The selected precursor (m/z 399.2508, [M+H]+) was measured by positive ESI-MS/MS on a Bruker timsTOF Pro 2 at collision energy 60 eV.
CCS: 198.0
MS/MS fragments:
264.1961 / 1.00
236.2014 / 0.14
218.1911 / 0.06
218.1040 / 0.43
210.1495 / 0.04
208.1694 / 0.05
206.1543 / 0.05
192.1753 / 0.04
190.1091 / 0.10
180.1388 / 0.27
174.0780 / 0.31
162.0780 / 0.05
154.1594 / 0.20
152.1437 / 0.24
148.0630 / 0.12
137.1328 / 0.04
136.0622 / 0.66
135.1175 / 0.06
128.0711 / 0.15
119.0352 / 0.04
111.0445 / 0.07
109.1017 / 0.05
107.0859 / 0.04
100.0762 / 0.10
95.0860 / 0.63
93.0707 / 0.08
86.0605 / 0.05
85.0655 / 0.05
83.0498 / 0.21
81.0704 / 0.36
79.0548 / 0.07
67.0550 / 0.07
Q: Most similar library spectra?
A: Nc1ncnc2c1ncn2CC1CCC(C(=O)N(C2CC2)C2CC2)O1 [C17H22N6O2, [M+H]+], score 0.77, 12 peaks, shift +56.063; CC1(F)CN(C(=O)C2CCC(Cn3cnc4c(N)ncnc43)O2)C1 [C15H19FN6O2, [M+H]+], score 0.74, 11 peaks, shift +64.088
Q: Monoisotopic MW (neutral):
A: 398.2430
Q: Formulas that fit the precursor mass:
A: C19H39ClO6 (0.0 ppm), C21H30N6O2 (+1.3 ppm), C29H31F (+6.4 ppm); 52 CHNOPSFCl formulas within 10 ppm
Q: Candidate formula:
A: C21H30N6O2
Q: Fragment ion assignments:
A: 264.1961 C16H26NO2+, 218.1040 C10H12N5O+, 136.0622 C5H6N5+, 95.0860 C7H11+, 81.0704 C6H9+
Q: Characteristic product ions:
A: 136.0622 = protonated adenine
Q: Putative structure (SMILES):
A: c12ncnc(N)c1ncn2CC1CCC(C(=O)N2CCCC3(CCCCC3)C2)O1
Q: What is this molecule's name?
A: rac-9-{[(2R,5S)-5-{2-azaspiro[5.5]undecane-2-carbonyl}oxolan-2-yl]methyl}-9H-purin-6-amine
